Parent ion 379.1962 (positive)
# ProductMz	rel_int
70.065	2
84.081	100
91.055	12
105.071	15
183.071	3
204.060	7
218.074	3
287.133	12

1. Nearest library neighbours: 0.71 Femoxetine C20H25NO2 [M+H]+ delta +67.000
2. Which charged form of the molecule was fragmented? [M+H]+
3. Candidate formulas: C20H33Cl2FO (-0.9 ppm), C22H26N4S (+2.9 ppm), C13H26N6O7 (+6.9 ppm), C19H22N8O (-7.2 ppm), C16H31ClN4O2S (+8.7 ppm); 69 CHNOPSFCl formulas within 10 ppm
4. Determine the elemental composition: C22H26N4S
5. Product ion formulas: 287.133 C15H19N4S+; 105.071 C8H9+; 84.081 C5H10N+
6. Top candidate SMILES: c1ccc(CCSc2nnc(CN3CCCC3)n2Cc2ccccc2)cc1
7. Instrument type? Bruker timsTOF Pro 2
8. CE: 40 eV
9. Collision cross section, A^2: 190.1
